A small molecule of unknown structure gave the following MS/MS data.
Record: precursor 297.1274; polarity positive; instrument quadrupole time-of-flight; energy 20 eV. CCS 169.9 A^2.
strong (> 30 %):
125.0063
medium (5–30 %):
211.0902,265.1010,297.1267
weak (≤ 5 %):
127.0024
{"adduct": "[M+H]+", "formula": "C14H20N2O3S", "smiles": "COCCC(=O)N1CCN(C(=O)c2cscc2C)CC1"}
